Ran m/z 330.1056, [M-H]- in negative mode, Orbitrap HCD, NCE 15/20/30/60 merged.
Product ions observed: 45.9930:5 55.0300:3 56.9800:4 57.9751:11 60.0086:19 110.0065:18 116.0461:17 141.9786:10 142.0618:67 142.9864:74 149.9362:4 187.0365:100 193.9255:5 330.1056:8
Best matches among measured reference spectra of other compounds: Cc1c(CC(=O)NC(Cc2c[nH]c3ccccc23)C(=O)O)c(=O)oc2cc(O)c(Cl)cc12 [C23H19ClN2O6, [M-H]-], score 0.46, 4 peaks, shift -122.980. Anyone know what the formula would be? C12H21N5O2S2. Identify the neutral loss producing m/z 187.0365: C5H9N3O2. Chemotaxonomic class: Thiazoles. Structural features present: tertiary amine; nitro; thioether; thiazole. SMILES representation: CNC(=C[N+](=O)[O-])NCCSCc1csc(CN(C)C)n1. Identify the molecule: Axid Ar.
